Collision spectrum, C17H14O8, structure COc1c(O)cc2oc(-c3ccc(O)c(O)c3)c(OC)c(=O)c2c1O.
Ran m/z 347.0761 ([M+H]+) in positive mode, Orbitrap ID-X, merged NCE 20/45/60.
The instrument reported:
203.034 = 0.05; 269.045 = 0.14; 286.048 = 0.09; 289.035 = 0.22; 297.040 = 0.10; 314.043 = 0.14; 331.045 = 0.24; 347.077 = 1.00
